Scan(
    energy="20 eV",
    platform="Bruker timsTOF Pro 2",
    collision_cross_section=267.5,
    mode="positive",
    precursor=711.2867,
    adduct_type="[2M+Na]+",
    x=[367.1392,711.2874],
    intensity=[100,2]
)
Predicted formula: C17H20N4O4.
